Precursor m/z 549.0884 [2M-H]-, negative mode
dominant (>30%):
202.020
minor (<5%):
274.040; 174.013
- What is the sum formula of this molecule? C11H9N5O2S
- Write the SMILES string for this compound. O=C(O)CCSc1nc2ccccc2c2nnnn12
- Which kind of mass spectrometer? Bruker timsTOF Pro 2
- Energy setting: 20 eV
- Collision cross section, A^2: 207.2
